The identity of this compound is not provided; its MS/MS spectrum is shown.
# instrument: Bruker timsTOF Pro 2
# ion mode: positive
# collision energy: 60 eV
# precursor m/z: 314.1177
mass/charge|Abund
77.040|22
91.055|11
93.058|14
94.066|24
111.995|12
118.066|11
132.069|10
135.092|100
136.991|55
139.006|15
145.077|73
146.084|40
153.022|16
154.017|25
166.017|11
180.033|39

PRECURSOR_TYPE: [M+H]+
Neutral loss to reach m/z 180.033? C8H10N2
Based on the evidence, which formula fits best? C16H16ClN5
Detected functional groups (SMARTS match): nitrile, pyridine, piperidine, pyrimidine, aryl chloride
Write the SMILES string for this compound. Cc1nccc(C2CCCN(c3ccc(Cl)c(C#N)n3)C2)n1
